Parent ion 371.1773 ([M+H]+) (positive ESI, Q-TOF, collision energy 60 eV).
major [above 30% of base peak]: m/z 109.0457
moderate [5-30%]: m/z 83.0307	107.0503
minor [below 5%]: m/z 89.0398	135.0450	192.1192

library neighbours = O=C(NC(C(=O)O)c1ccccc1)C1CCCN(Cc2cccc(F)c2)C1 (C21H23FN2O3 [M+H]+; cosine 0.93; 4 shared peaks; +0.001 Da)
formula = C21H23FN2O3
groups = carboxylic acid; amide; tertiary amine; benzene ring; piperidine; aryl fluoride
smiles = O=C(O)c1ccc(CNC(=O)C2CCCN(Cc3cccc(F)c3)C2)cc1
